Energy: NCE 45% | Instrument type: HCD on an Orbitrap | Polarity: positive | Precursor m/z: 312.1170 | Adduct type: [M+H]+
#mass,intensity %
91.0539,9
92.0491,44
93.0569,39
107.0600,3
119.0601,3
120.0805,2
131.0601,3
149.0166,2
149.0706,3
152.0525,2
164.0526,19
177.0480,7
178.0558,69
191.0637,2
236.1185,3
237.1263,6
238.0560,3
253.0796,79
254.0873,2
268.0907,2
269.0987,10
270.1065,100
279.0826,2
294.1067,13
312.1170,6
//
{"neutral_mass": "311.1092", "precursor_ion": "C17H18N3OS+", "fragments": "294.1067 C17H16N3S+; 270.1065 C15H16N3S+; 253.0796 C15H13N2S+; 178.0558 C9H10N2S+; 177.0480 C9H9N2S+; 164.0526 C9H10NS+; 93.0569 C6H7N+; 92.0491 C6H6N+", "neutral_losses": "H2O (water) to 294.1067, C2H2O (ketene) to 270.1065", "formula": "C17H17N3OS", "rdbe": "11", "groups": "amide; benzene ring; pyridine; thiazole", "smiles": "CC(=O)N(Cc1cccnc1)c1nc2cc(C)c(C)cc2s1"}
